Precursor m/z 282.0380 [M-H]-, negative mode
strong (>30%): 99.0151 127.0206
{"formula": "C11H13N3O2S2", "fragments": "127.0206 C6H7OS-", "smiles": "c1c(C(=O)OC)csc1CSc1nnc(CC)[nH]1", "instrument": "Bruker timsTOF Pro 2", "collision_energy": "40 eV", "ccs": "167.4"}
